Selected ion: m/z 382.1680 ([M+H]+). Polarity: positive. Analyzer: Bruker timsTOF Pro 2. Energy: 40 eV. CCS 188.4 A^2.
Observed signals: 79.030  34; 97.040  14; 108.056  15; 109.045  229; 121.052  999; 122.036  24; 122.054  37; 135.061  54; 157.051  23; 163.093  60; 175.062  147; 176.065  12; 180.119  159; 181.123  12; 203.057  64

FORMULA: C20H20FN5O2
SMILES: O=C(CCc1nc(-c2ncccn2)no1)N1CCCC1Cc1ccc(F)cc1
